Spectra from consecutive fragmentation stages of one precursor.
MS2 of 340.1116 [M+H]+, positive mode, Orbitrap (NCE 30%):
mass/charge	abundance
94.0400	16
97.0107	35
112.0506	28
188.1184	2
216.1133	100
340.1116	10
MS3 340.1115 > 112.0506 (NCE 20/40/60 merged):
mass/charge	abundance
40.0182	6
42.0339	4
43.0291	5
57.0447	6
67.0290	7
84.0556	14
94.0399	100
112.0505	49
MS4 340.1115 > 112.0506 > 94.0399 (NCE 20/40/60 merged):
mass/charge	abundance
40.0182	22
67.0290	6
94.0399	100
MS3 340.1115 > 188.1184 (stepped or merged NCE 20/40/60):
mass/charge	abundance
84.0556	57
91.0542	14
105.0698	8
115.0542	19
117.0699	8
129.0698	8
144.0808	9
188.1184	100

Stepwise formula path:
C18H18N3O2S+ -(C14H12OS)-> C4H6N3O+ -(H2O)-> C4H4N3+
C18H18N3O2S+ -(C7H4O2S)-> C11H14N3+
formula	C18H17N3O2S
smiles	O=C(Cc1ccsc1)N1CC(c2ccccc2)C(c2ncon2)C1
